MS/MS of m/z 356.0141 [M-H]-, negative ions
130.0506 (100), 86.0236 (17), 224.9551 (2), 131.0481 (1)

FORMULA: C14H16BrNO5
FRAGMENTS: 130.0506 C5H8NO3-; 86.0236 C3H4NO2-
GROUPS: carboxylic acid, amide, benzene ring, aryl bromide
SMILES: O=C(O)CC(NC(=O)C1COCCO1)c1ccc(Br)cc1
NAME: 3-(4-bromophenyl)-3-[(1,4-dioxan-2-yl)formamido]propanoic acid
INSTRUMENT: Bruker timsTOF Pro 2
COLLISION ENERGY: 40 eV
CCS: 188.7
